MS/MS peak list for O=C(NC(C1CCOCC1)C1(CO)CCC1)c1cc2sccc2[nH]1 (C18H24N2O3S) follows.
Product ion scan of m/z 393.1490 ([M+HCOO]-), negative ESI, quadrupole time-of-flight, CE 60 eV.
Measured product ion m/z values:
# Strong, > 30 %
122.006
# Medium, 5–30 %
83.050, 122.010, 148.076, 165.011, 231.058, 261.073
# Weak, ≤ 5 %
110.062, 261.068, 289.104
